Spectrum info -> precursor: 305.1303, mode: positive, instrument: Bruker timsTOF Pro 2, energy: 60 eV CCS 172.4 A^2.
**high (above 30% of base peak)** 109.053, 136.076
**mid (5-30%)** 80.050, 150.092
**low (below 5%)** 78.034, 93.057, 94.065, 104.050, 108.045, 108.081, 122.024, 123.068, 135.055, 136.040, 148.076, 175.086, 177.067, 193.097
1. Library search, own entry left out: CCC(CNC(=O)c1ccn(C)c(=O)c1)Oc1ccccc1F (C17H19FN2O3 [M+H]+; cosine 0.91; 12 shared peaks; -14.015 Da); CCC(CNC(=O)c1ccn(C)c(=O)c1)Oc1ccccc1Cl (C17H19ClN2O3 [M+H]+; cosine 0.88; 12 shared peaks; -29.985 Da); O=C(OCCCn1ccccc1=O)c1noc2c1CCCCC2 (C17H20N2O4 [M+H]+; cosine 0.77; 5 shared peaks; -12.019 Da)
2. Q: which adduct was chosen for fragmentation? [M+H]+
3. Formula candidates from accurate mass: C9H23ClFN4O2P (-0.3 ppm), C13H18F2N2O4 (-1.4 ppm), C16H17FN2O3 (+2.3 ppm), C11H23F3N2S2 (-8.1 ppm), C9H22F2N4OS2 (+8.9 ppm); 43 CHNOPSFCl formulas within 10 ppm
4. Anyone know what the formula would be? C16H17FN2O3
5. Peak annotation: 150.092 C9H12NO+, 136.076 C8H10NO+, 109.053 C6H7NO+, 80.050 C5H6N+, 78.034 C5H4N+
6. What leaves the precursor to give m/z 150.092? C7H6FNO2
7. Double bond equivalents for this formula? 9
8. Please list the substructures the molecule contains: amide, benzene ring, pyridine, aryl fluoride
9. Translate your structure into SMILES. CC(CNC(=O)c1ccn(C)c(=O)c1)Oc1ccccc1F
